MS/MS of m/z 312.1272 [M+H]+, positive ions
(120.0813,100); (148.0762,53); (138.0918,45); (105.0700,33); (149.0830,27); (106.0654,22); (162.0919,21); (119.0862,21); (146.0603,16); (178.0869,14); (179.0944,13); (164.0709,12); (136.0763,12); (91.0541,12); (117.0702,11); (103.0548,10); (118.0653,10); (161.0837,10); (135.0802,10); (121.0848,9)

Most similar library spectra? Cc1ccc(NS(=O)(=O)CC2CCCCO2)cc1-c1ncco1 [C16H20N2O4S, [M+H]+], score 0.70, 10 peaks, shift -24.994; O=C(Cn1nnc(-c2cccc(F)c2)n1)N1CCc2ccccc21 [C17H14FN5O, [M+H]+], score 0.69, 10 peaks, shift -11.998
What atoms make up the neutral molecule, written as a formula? C15H21NO4S
Major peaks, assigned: 178.0869 C10H12NO2+, 162.0919 C10H12NO+, 148.0762 C9H10NO+, 146.0603 C9H8NO+, 138.0918 C8H12NO+, 120.0813 C8H10N+, 106.0654 C7H8N+, 105.0700 C8H9+
List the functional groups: amide, sulfone, alcohol, benzene ring
SMILES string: O=C(CS(=O)(=O)C1CCCC1)Nc1ccc(CCO)cc1
Which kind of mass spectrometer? Bruker timsTOF Pro 2
Collision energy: 40 eV
CCS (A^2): 177.2
